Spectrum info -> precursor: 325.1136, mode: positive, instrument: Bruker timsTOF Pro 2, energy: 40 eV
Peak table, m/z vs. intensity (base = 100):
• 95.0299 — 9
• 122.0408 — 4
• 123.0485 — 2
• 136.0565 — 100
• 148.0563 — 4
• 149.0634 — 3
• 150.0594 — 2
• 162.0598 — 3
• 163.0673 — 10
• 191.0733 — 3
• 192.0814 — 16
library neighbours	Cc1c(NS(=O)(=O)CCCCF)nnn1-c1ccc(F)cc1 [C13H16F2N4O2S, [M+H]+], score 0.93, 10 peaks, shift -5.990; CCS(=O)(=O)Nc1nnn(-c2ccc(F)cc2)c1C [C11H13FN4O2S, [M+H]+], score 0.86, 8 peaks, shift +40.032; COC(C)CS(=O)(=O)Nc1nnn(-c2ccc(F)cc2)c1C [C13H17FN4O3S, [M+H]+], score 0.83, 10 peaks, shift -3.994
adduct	[M+H]+
candidate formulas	C10H20ClF3N2O4 (-0.1 ppm), C14H17FN4O2S (+2.2 ppm), C14H26ClO2PS (-5.1 ppm), C17H19F2O2P (-8.5 ppm); 64 CHNOPSFCl formulas within 10 ppm
formula	C14H17FN4O2S
groups	sulfonamide, benzene ring, aryl fluoride
smiles	C=CCCCS(=O)(=O)Nc1nnn(-c2ccc(F)cc2)c1C
